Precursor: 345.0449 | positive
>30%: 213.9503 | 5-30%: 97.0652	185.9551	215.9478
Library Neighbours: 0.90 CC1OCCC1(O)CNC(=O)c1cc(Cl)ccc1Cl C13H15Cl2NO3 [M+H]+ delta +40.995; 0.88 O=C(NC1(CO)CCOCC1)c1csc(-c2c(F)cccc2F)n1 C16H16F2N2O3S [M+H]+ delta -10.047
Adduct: [M+H]+
Formula: C13H17BrN2O4
Smiles: CC1OCCC1(O)CNC(=O)Cn1cc(Br)ccc1=O
Name: 2-(5-bromo-2-oxo-1,2-dihydropyridin-1-yl)-N-[(3-hydroxy-2-methyloxolan-3-yl)methyl]acetamide
Instrument: Bruker timsTOF Pro 2
Collision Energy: 20 eV
Ccs: 172.3
